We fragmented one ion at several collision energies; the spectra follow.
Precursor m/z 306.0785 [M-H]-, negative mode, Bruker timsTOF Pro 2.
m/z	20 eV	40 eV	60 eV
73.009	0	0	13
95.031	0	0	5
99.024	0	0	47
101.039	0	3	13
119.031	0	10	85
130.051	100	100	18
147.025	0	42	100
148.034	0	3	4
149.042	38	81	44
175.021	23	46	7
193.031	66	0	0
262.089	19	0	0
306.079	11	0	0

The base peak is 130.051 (C5H8NO3-) when the collision energy is low and 147.025 (C9H4FO-) when it is high.
FRAGMENTS	262.089 C14H13FNO3-, 175.021 C10H4FO2-, 149.042 C9H6FO-, 147.025 C9H4FO-, 130.051 C5H8NO3-, 119.031 C8H4F-, 101.039 C8H5-, 99.024 C8H3-
FORMULA	C15H14FNO5
SMILES	O=C(O)C1COCCN1C(=O)Cc1coc2cc(F)ccc12
